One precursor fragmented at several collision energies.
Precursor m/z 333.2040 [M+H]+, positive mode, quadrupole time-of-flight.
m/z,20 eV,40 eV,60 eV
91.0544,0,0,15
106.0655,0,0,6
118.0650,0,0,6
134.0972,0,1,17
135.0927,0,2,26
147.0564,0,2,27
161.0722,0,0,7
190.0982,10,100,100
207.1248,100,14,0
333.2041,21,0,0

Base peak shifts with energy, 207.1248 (C10H15N4O+) first, then 190.0982 (C10H12N3O+) at the top of the ramp.
Fragments	207.1248 C10H15N4O+; 190.0982 C10H12N3O+; 147.0564 C8H7N2O+; 135.0927 C8H11N2+
Formula	C16H24N6O2
Smiles	CC(C)(C)c1nnc(CN2CCCC(c3cc(C(N)=O)[nH]n3)C2)o1
